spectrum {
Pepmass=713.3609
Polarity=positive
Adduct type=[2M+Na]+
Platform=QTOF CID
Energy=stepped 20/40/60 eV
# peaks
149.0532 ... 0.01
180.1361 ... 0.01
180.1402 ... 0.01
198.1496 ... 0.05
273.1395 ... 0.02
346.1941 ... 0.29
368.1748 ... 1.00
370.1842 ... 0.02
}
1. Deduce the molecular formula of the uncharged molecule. C19H24FN3O2
2. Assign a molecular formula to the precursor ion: C38H48F2N6NaO4+
3. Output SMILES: c1ccc(N2CCC(C3CCC(C(=O)N(C)C)O3)CC2)c(C#N)c1F
